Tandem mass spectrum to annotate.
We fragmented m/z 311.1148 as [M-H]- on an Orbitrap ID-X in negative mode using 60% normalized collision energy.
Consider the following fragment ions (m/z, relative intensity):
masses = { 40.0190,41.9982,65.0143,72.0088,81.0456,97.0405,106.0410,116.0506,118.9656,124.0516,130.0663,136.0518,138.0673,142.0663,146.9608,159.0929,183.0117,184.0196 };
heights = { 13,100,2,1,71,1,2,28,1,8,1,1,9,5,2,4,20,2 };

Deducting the [M-H]- adduct from the precursor gives 311.1148 + 1.0073 = 312.1221 Da.
My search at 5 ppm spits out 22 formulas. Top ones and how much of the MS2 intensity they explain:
C16H16N4O3 -0.5 ppm, 91%
C11H17ClN8O +2.2 ppm, 90%
C10H17N8O2P +2.8 ppm, 91%
C13H17FN4O4 -4.2 ppm, 91%
C9H13FN10O2 +4.4 ppm, 91%
Tied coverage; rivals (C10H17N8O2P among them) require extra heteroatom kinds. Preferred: C16H16N4O3, -0.5 ppm, RDBE 11.
Working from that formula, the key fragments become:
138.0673 C6H8N3O-, loss of C10H7NO2
116.0506 C8H6N-, loss of C8H9N3O3
81.0456 C4H5N2-, loss of C12H10N2O3
41.9982 CNO-, loss of C15H15N3O2; cyanate
40.0190 C2H2N-, loss of C14H13N3O3
Bond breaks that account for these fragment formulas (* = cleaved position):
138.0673 *C(*)NC(=O)c1cc(C)[nH]n1
116.0506 *c1c[nH]c2ccccc12
81.0456 *c1cc(C)[nH]n1
The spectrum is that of 3-(1H-indol-3-yl)-2-[(5-methyl-1H-pyrazol-3-yl)formamido]propanoic acid, C16H16N4O3, SMILES O=C(NC(Cc1c[nH]c2ccccc12)C(=O)O)c1cc(C)[nH]n1.
